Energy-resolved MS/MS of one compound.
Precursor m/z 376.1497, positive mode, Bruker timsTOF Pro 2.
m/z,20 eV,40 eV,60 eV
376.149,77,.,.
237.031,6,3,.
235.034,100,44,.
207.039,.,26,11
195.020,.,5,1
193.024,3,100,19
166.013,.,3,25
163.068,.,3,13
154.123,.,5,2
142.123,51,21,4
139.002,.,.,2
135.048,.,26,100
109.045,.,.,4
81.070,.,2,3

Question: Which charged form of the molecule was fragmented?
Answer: [M+H]+
Question: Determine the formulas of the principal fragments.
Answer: 235.034 C11H8FN2OS+, 207.039 C10H8FN2S+, 193.024 C9H6FN2S+, 163.068 C9H8FN2+, 142.123 C8H16NO+
Question: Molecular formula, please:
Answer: C19H22FN3O2S
Question: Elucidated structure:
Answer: O=C(CSc1ncc(-c2ccc(F)cc2)[nH]1)N1CCOC2CCCCC21
